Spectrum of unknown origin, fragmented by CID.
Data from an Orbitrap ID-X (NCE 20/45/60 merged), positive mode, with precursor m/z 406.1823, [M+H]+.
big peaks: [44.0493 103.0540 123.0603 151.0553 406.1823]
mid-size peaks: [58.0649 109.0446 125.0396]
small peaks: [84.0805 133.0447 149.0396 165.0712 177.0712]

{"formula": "C22H25F2NO4", "name": "Levonebivolol", "smiles": "OC(CNCC(O)C1CCc2cc(F)ccc2O1)C1CCc2cc(F)ccc2O1"}
